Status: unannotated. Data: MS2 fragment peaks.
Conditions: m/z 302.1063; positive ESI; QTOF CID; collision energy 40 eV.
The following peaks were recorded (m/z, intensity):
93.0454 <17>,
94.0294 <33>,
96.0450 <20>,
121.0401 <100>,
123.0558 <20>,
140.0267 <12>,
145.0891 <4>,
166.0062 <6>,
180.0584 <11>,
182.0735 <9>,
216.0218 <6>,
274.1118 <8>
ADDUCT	[M+H]+
FORMULA	C16H16ClN3O
GROUPS	amide, benzene ring, pyrimidine, aryl chloride
SMILES	Cc1ncncc1C(=O)N1CCCCc2ccc(Cl)cc21
